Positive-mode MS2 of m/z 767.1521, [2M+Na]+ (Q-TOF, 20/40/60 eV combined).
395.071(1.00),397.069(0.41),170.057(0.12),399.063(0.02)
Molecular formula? C18H17ClN4OS
Which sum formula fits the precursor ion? C36H34Cl2N8NaO2S2+
Product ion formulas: 170.057 C9H9NNaO+
Proposed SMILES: Cc1ccc(-n2cnnc2SCCC(=O)Nc2ccccc2)cc1Cl
